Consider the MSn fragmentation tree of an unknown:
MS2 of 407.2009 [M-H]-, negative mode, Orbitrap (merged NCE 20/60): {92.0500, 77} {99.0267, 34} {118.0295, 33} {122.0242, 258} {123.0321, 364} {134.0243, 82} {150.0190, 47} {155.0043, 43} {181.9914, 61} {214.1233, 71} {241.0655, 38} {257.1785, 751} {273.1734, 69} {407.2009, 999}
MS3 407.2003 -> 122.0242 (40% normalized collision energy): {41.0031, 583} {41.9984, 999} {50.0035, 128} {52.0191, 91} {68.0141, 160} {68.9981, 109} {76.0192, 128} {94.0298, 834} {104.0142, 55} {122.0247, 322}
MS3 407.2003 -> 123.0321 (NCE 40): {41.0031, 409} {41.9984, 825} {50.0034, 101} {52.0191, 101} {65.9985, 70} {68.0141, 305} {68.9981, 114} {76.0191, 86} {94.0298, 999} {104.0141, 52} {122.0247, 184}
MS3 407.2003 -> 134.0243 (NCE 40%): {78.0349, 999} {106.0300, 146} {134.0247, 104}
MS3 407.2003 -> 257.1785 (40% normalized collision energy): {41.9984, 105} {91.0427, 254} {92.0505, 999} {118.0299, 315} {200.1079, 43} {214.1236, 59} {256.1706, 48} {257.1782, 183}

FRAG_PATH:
C21H31N2O4S- -(C4H8NO3S)-> C17H23NO-
Formula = C21H32N2O4S
Smiles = CCCCC1CCC(C(=O)Nc2ccc(S(=O)(=O)N3CCOCC3)cc2)CC1
